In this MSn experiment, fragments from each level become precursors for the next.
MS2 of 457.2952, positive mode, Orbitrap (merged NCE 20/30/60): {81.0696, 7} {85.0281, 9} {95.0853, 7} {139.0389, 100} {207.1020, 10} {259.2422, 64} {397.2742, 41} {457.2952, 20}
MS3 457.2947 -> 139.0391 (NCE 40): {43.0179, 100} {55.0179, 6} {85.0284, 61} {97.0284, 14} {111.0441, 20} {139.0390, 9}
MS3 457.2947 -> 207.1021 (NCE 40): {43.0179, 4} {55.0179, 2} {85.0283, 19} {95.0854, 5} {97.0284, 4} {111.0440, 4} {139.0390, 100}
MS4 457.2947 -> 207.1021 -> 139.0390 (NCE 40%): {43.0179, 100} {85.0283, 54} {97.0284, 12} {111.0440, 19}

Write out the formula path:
C28H41O5+ -(C21H34O2)-> C7H7O3+
C28H41O5+ -(C16H26O2)-> C12H15O3+ -(C5H8)-> C7H7O3+
1. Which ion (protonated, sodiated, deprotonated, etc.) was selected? [M+H]+
2. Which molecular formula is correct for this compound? C28H40O5
3. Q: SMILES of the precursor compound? CC(=O)OC1CCC2(C)C(CCC3(C)C4Cc5c(oc(C)cc5=O)OC4(C)CCC32)C1(C)C
4. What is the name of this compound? Chevalone C
5. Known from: Aspergillus chevalieri
